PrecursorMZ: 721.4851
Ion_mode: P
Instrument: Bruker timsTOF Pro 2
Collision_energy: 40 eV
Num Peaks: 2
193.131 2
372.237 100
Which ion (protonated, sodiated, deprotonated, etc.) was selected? [2M+Na]+
Calc. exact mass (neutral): 349.2478
Neutral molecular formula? C18H31N5O2
What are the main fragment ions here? 372.237 C18H31N5NaO2+
Structure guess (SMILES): C(=O)(CC1CCN(C(=O)Nc2ccn(CCC(C)C)n2)CC1)N(C)C
